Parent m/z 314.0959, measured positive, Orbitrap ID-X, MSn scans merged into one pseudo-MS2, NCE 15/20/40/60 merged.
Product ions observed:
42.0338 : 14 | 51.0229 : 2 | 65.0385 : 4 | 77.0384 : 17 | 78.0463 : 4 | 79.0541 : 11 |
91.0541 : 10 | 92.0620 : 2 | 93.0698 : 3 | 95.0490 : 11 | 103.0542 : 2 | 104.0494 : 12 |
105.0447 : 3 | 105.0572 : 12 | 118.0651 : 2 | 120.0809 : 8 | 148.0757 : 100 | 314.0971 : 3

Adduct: [M+H]+
Neutral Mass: 313.0885
Fragments: 148.0757 C9H10NO+, 105.0572 C7H7N+, 104.0494 C7H6N+, 77.0384 C6H5+, 42.0338 C2H4N+
Formula: C16H15N3O2S
Groups: amide, aniline nitrogen, benzene ring, thiophene
Name: 4-(DIMETHYLAMINO)-N-[3-(THIOPHEN-2-YL)-1,2-OXAZOL-5-YL]BENZAMIDE
Smiles: CN(C)c1ccc(C(=O)Nc2cc(-c3cccs3)no2)cc1
